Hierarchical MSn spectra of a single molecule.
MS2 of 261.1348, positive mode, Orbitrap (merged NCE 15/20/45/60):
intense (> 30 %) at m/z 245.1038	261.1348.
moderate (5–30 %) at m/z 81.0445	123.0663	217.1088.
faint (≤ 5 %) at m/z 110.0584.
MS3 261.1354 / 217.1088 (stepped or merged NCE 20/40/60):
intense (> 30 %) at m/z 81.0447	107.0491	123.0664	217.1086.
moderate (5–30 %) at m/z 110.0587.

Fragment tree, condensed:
C13H17N4O2+, minus C2H4O gives C11H13N4O+
{"adduct": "[M+H]+", "formula": "C13H16N4O2", "smiles": "COc1ccc(Cc2cnc(N)nc2N)cc1OC", "name": "Diaveridine"}
